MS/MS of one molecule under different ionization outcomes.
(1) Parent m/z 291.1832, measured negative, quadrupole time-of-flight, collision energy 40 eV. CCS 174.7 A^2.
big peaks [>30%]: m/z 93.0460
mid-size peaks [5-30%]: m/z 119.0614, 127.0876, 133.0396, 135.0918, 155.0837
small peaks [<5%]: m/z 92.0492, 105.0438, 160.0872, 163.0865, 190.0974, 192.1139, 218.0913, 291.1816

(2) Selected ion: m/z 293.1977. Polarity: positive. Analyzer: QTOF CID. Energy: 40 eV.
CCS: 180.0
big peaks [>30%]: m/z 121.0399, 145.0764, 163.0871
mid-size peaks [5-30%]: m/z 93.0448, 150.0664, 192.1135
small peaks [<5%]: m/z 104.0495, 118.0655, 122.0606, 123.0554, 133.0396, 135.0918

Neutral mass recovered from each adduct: 292.1905 from 291.1832 as [M-H]-; 292.1904 from 293.1977 as [M+H]+.
1. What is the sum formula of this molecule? C15H24N4O2
2. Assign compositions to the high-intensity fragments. from the [M+H]+ precursor, 192.1135 C10H14N3O+; 163.0871 C9H11N2O+; 145.0764 C9H9N2+; 121.0399 C6H5N2O+; 93.0448 C5H5N2+
3. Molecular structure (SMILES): CC(C)Nc1ncccc1C(=O)NCC(=O)NCC(C)C
